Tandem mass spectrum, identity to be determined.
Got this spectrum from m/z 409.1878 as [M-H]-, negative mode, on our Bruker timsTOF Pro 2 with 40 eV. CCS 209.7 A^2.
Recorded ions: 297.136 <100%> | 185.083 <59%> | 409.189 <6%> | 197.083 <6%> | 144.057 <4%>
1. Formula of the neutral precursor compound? C22H26N4O4
2. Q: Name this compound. N-[6-(oxane-3-amido)-2-phenylpyrimidin-4-yl]oxane-3-carboxamide
3. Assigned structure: O=C(Nc1cc(NC(=O)C2CCCOC2)nc(-c2ccccc2)n1)C1CCCOC1
